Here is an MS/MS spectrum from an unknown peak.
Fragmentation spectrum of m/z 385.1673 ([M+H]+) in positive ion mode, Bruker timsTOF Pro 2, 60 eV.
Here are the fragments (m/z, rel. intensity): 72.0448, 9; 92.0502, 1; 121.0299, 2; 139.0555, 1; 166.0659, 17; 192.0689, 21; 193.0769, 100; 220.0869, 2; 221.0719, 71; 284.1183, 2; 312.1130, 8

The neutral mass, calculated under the [M+H]+ assumption, is 385.1673 - 1.0073 = 384.1600 Da.
Candidates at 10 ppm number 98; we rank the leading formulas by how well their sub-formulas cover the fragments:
C20H21FN4O3 +0.7 ppm, 94%
C21H25N2O3P -0.7 ppm, 94%
C22H25ClN2O2 -1.1 ppm, 93%
C23H20N4O2 +3.6 ppm, 93%
C12H22F6N4O3 +1.1 ppm, 87%
Result: C23H20N4O2 (+3.6 ppm, RDBE 16). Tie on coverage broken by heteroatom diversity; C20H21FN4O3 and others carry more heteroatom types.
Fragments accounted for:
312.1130 C20H14N3O+, loss of C3H7NO
221.0719 C14H9N2O+, loss of C9H12N2O
193.0769 C13H9N2+, loss of C10H12N2O2
192.0689 C13H8N2+, loss of C10H13N2O2
166.0659 C12H8N+, loss of C11H13N3O2
72.0448 C3H6NO+, loss of C20H15N3O
Fragment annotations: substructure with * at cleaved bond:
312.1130 *c1ccc(NC(=O)c2ccc(-n3cnc4ccccc43)cc2)cc1
221.0719 *C(=O)c1ccc(-n2cnc3ccccc32)cc1
193.0769 *c1ccc(-n2cnc3ccccc32)cc1
192.0689 *c1ccc(-n2cnc3ccccc32)cc1
Final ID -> CN(C)C(=O)c1ccc(NC(=O)c2ccc(-n3cnc4ccccc43)cc2)cc1 | C23H20N4O2
